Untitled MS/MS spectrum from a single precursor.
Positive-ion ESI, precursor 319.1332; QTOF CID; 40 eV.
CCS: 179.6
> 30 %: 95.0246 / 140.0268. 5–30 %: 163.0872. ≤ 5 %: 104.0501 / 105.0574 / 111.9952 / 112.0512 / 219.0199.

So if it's [M+H]+, the molecule itself is 319.1332 - 1.0073 = 318.1259 Da.
Formula: C16H19ClN4O, +3.7 ppm, RDBE 9 (one of 55 candidates at 10 ppm).
Main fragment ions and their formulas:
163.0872 C9H11N2O+, loss of C7H9ClN2
140.0268 C7H7ClN+, loss of C9H13N3O
112.0512 C4H6N3O+, loss of C12H14ClN
111.9952 C5H3ClN+, loss of C11H17N3O
104.0501 C7H6N+, loss of C9H14ClN3O
95.0246 C4H3N2O+, loss of C12H17ClN2
Q: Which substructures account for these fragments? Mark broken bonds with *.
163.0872 *C(=O)c1ccnn1C1CCCC1
140.0268 *C(C)c1ccc(Cl)cn1
112.0512 *NC(=O)c1ccnn1*
111.9952 *c1ccc(Cl)cn1
Conclusion: N-[(1S)-1-(5-chloropyridin-2-yl)ethyl]-1-cyclopentyl-1H-pyrazole-5-carboxamide, C16H19ClN4O, CC(NC(=O)c1ccnn1C1CCCC1)c1ccc(Cl)cn1.
